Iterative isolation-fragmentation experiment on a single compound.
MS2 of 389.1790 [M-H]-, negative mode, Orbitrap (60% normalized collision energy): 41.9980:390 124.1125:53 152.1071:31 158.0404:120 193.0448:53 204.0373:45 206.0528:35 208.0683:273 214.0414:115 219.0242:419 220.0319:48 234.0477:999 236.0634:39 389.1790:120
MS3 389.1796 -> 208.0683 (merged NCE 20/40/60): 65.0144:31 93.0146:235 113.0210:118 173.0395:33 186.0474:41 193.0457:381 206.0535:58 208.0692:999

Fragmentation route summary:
C20H23F2N4O2- -(C10H15NO2)-> C10H8F2N3-
{"formula": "C20H24F2N4O2", "smiles": "Cn1nc(-c2ccc(F)cc2F)cc1NC(=O)N1CCCC2(CCOCC2)C1"}
